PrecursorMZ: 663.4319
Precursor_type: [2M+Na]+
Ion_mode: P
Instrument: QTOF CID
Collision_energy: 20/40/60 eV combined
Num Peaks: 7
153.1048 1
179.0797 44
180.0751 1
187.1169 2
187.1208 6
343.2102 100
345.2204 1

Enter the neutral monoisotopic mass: 320.2212. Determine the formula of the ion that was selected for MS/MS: C34H56N8NaO4+. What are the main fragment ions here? 343.2102 C17H28N4NaO2+, 187.1208 C10H16N2Na+, 179.0797 C7H12N2NaO2+. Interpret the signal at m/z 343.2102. C17H28N4NaO2+. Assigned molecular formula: C17H28N4O2. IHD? 6. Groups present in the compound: amide; tertiary amine; urea; benzene ring. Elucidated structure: CC(C)C(=O)NCCNC(=O)NC(CN(C)C)c1ccccc1.
